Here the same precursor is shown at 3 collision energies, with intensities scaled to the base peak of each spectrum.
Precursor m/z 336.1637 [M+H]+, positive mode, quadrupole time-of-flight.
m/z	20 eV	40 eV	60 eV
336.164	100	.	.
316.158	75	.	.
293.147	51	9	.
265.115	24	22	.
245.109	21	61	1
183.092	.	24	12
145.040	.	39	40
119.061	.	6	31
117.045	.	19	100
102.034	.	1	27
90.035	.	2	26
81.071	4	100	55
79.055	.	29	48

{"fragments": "316.158 C16H19FN5O+, 102.034 C4H5FNO+, 81.071 C6H9+", "formula": "C16H19F2N5O", "smiles": "CCn1nnnc1-c1cccc(NC(=O)CC2CCCC2(F)F)c1"}
